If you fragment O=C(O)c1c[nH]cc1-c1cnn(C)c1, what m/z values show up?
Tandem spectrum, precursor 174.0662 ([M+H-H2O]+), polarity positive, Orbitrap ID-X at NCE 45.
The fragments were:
mass/charge | I(rel) | annotation
119.0600 | 100 | 
105.0442 | 81 | 
133.0391 | 78 | 
159.0425 | 68 | C8H5N3O+
